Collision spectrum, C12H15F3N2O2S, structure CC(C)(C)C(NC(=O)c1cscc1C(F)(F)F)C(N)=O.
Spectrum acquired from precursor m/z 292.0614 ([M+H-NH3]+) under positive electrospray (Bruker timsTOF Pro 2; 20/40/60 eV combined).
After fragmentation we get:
86.970	22
107.011	20
135.986	25
150.983	231	C5H2F3S+
178.978	999	C6H2F3OS+
264.067	369	C11H13F3NOS+
Collision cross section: 151.9
